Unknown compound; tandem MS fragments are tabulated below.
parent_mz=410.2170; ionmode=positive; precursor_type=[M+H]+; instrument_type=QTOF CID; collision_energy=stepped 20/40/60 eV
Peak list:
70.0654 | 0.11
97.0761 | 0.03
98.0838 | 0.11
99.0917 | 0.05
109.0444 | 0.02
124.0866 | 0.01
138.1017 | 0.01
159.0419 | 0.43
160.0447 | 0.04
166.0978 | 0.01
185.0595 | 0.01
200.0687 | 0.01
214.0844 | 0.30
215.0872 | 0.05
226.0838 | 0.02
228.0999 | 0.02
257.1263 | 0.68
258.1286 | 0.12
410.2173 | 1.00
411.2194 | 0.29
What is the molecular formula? C20H26F3N5O
Deduced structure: Cc1nn(C)c(C)c1NC(=O)CN1CCN(Cc2ccc(C(F)(F)F)cc2)CC1
Which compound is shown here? 2-(4-{[4-(trifluoromethyl)phenyl]methyl}piperazin-1-yl)-N-(1,3,5-trimethyl-1H-pyrazol-4-yl)acetamide
